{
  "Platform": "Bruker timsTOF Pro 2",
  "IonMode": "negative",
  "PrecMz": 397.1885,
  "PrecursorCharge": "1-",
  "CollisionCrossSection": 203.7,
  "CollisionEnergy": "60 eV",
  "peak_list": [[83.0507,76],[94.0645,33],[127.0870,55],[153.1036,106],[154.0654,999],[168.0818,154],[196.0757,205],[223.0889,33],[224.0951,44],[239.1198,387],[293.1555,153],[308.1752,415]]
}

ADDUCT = [M+HCOO]-
CANDIDATE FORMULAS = C20H24N4O2 (+1.1 ppm), C19H29ClN2O2 (-4.1 ppm), C17H34ClO3P (-8.8 ppm), C18H34Cl2O2 (-9.3 ppm); 40 CHNOPSFCl formulas within 10 ppm
FORMULA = C20H24N4O2
SMILES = CC(NC(=O)C1CCCN(C(N)=O)C1)c1ccc(-c2cccnc2)cc1
